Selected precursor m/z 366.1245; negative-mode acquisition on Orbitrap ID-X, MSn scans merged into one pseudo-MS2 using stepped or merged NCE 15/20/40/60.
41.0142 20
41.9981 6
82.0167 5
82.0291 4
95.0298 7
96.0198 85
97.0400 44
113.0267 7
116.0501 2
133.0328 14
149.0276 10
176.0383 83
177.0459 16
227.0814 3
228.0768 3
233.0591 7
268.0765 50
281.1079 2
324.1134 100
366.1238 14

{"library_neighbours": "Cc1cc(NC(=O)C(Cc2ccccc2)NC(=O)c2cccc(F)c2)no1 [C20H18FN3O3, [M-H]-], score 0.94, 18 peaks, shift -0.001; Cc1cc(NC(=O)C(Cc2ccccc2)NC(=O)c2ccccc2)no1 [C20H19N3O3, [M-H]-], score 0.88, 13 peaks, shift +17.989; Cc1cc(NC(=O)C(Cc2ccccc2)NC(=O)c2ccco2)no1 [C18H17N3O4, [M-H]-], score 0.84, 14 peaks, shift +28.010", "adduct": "[M-H]-", "formula": "C20H18FN3O3", "diagnostic_ions": "41.9981 = cyanate", "smiles": "Cc1cc(NC(=O)C(Cc2ccccc2)NC(=O)c2ccc(F)cc2)no1"}
